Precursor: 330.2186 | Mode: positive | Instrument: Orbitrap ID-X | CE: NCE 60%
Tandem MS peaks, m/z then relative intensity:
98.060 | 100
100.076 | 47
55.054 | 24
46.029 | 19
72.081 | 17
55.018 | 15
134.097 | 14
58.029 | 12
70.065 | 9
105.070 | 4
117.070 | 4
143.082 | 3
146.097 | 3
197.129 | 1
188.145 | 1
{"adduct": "[M+H]+", "formula": "C19H27N3O2", "precursor_ion": "C19H28N3O2+", "groups": "amide, lactam, tertiary amine, benzene ring", "smiles": "CCC(CNC(=O)C1CCCC(=O)N1)N1CCc2ccccc2C1"}
